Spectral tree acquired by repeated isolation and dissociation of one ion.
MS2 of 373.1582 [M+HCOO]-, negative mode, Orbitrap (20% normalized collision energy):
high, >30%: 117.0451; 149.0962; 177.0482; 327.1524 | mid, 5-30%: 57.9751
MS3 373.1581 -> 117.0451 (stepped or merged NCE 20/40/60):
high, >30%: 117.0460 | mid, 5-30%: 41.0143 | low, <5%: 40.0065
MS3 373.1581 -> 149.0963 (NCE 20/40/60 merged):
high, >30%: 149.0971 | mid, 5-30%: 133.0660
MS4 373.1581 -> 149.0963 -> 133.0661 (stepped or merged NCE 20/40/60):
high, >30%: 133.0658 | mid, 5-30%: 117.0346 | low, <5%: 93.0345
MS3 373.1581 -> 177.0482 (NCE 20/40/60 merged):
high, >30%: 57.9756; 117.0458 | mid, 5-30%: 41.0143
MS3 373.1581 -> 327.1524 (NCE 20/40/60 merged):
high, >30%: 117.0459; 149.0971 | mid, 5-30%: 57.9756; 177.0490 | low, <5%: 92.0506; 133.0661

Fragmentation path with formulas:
C20H25N2O3S- -(C10H12N2O2S)-> C10H13O- -(CH4)-> C9H9O-
C20H25N2O3S- -(C11H16O3)-> C9H9N2S-
C20H25N2O3S- -(CH2O2)-> C19H23N2OS-
- Which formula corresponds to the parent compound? C19H24N2OS
- Candidate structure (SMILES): CC(C)(C)c1ccc(OCCNC(=S)Nc2ccccc2)cc1
